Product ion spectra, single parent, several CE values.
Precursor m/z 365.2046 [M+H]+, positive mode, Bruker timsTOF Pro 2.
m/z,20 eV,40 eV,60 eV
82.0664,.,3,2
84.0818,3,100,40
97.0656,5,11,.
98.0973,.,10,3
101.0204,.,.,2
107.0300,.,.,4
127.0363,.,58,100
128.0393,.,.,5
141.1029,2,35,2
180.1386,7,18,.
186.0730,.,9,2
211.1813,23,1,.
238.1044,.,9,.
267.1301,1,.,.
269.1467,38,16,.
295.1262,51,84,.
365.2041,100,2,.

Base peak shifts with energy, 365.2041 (C20H27F2N2O2+) first, then 127.0363 (C7H5F2+) at the top of the ramp.
- Elemental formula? C20H26F2N2O2
- Propose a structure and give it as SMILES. CC(C(=O)N1CCCC(N(C)C(=O)Cc2ccc(F)c(F)c2)C1)C1CC1
- Name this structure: N-[1-(2-cyclopropylpropanoyl)piperidin-3-yl]-2-(3,4-difluorophenyl)-N-methylacetamide
